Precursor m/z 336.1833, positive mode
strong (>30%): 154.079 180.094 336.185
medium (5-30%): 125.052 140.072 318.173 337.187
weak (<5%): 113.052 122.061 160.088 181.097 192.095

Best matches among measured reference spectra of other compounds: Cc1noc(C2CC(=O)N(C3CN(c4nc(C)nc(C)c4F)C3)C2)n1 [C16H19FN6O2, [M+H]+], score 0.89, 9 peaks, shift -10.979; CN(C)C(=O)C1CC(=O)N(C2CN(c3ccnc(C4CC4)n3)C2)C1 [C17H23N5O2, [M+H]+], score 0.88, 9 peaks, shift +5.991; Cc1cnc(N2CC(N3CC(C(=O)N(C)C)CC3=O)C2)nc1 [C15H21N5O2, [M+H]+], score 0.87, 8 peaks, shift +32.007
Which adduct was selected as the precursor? [M+H]+
Neutral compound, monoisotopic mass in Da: 335.1758
Formulas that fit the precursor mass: C17H26N3O2P (-0.7 ppm), C16H22FN5O2 (+0.8 ppm), C18H26ClN3O (-1.2 ppm), C15H29NO5S (-1.9 ppm); 25 CHNOPSFCl formulas within 10 ppm
Formula: C16H22FN5O2
Formula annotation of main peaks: 318.173 C16H21FN5O+; 180.094 C9H11FN3+; 154.079 C7H9FN3+; 140.072 C7H10NO2+; 125.052 C6H6FN2+
Structure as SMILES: Cc1nc(C)c(F)c(N2CC(N3CC(C(=O)N(C)C)CC3=O)C2)n1
Compound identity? 1-[1-(5-fluoro-2,6-dimethylpyrimidin-4-yl)azetidin-3-yl]-N,N-dimethyl-5-oxopyrrolidine-3-carboxamide
Instrument: Bruker timsTOF Pro 2
Energy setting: 20/40/60 eV combined
CCS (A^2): 181.9
